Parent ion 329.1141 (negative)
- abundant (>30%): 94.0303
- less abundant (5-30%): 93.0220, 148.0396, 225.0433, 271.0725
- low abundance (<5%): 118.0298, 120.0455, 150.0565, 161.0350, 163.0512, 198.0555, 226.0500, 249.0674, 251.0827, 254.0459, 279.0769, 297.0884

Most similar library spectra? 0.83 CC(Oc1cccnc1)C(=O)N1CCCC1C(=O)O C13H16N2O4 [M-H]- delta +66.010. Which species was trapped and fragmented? [M-H]-. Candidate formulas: C17H18N2O5 (-0.6 ppm), C9H22N4O7S (+1.4 ppm), C12H27ClN2O2S2 (+3.4 ppm), C21H18N2S (+7.0 ppm), C9H19FN4O8 (+8.1 ppm); 64 CHNOPSFCl formulas within 10 ppm. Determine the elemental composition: C17H18N2O5. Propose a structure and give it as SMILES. COCCN(Cc1ccc2c(c1)OCO2)C(=O)c1cc(O)ccn1. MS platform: Bruker timsTOF Pro 2. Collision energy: 40 eV. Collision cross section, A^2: 183.7.
